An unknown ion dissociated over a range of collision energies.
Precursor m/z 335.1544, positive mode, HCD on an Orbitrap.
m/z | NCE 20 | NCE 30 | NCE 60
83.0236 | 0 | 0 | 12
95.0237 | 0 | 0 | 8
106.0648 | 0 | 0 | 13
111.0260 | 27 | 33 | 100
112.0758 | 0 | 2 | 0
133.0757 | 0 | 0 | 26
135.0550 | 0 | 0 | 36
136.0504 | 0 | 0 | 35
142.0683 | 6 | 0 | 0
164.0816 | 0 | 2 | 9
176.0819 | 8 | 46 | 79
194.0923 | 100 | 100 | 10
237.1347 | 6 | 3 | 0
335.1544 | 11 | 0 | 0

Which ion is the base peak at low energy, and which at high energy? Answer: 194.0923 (C9H12N3O2+) and 111.0260 (C6H7S+), respectively.
ADDUCT	[M+H]+
FRAGMENTS	194.0923 C9H12N3O2+; 176.0819 C9H10N3O+; 136.0504 C6H6N3O+; 135.0550 C7H7N2O+; 133.0757 C8H9N2+; 111.0260 C6H7S+; 106.0648 C7H8N+; 83.0236 C3H3N2O+
FORMULA	C16H22N4O2S
SMILES	Cc1ccc(CN(C)C(=O)Nc2cc(C3CCCO3)nn2C)s1
NAME	3-methyl-1-[1-methyl-3-(oxolan-2-yl)-1H-pyrazol-5-yl]-3-[(5-methylthiophen-2-yl)methyl]urea
